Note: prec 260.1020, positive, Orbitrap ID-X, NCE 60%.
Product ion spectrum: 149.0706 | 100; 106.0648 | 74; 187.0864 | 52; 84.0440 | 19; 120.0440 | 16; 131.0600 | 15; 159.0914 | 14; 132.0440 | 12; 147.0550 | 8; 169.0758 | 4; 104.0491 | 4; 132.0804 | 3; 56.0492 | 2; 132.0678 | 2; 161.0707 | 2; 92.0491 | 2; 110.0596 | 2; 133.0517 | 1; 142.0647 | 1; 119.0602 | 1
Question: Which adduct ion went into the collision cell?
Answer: [M+H]+
Question: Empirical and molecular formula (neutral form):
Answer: C13H13N3O3
Question: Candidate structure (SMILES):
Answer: O=C1CCC(N2Cc3ccc(N)cc3C2=O)C(=O)N1
